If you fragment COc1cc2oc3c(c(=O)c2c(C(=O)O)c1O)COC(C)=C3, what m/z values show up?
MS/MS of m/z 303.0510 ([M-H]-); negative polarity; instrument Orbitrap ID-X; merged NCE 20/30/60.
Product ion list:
[
  303.049(45) = C15H11O7-
  259.060(55) = C14H11O5-
  244.037(100) = C13H8O5-
  229.014(4) = C12H5O5-
  201.019(22) = C11H5O4-
  173.024(12) = C10H5O3-
  172.053(5)
  145.029(5) = C9H5O2-
]
